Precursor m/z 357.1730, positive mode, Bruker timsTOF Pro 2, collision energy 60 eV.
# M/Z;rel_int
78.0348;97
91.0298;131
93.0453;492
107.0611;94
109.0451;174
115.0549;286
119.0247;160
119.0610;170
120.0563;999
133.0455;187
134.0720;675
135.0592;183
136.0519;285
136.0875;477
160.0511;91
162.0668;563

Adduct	[M+H]+
Formula	C19H21FN4O2
Fragments	160.0511 C8H6N3O+; 135.0592 C9H8F+; 133.0455 C9H6F+; 109.0451 C7H6F+; 93.0453 C5H5N2+
Smiles	O=C(Nc1cccnc1N1CCOCC1)NC1CC1c1cccc(F)c1
